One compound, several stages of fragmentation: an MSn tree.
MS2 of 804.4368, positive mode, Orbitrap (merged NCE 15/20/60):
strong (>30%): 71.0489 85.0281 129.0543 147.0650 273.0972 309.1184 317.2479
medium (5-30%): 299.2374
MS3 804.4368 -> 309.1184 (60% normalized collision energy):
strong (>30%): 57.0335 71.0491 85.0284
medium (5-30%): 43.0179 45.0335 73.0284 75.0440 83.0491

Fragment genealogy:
C39H66NO16+ -(C27H45NO7)-> C12H21O9+
1. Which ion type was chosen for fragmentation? [M+NH4]+
2. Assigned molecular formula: C39H62O16
3. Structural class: Steroidal glycosides
4. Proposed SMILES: CC(=O)C1=CCC2C3CCC4CC(OC5OC(CO)C(OC6OC(C)C(O)C(O)C6O)C(O)C5OC5OC(CO)C(O)C(O)C5O)CCC4(C)C3CCC12C
